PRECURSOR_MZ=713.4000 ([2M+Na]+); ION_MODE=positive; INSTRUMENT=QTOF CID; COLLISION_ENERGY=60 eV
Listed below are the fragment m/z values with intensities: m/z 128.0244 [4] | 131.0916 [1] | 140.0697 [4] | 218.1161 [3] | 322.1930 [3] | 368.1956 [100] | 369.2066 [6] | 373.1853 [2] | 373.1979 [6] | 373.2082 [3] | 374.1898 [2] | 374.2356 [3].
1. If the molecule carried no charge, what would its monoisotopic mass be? 345.2052
2. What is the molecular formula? C19H27N3O3
3. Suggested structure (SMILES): CC(C)(C)c1ccc(C(=O)NCC(=O)NC2CCNC(=O)CC2)cc1
